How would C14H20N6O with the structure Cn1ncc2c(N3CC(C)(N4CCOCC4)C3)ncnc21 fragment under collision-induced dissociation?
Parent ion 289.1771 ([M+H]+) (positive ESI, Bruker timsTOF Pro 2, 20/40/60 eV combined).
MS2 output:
mz,intensity,formula
100.077,10,C5H10NO+
114.092,4,C6H12NO+
126.092,8,C7H12NO+
133.052,24,C6H5N4+
140.108,3,C8H14NO+
162.079,29,C7H8N5+
174.079,3,
176.094,2,C8H10N5+
186.079,5,C9H8N5+
187.086,4,
188.094,3,C9H10N5+
202.110,43,C10H12N5+
204.125,28,C10H14N5+
289.178,100,C14H21N6O+
CCS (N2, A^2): 170.1
